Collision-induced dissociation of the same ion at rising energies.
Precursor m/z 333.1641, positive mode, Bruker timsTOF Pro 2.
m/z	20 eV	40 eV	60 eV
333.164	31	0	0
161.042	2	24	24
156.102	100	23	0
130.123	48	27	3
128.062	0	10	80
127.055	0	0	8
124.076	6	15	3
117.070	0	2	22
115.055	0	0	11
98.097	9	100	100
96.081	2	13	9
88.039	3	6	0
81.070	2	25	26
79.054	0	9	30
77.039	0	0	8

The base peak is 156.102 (C8H14NO2+) when the collision energy is low and 98.097 (C6H12N+) when it is high.
PRECURSOR_TYPE: [M+H]+. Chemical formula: C18H24N2O2S. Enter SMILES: O=C(NCCc1csc2ccccc12)N1CCC(COC)CC1.
